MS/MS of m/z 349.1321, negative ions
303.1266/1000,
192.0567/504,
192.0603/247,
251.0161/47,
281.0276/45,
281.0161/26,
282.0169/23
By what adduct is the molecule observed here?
[M+HCOO]-
Formulas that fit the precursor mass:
C15H17FN4O2 (+1.1 ppm), C15H25FOS2 (+2.7 ppm), C18H16N4O (+4.9 ppm), C10H20N6O3S (+7.0 ppm), C10H23F2N2O4P (-8.1 ppm); 37 CHNOPSFCl formulas within 10 ppm
Anyone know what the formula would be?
C15H17FN4O2
Q: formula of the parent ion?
C16H18FN4O4-
Assign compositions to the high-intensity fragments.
303.1266 C15H16FN4O2-
Can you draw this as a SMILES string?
N#Cc1cc(NCC(=O)N2CCCC(C(N)=O)C2)ccc1F
Instrument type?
Bruker timsTOF Pro 2
CE:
20 eV
Collision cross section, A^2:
177.8
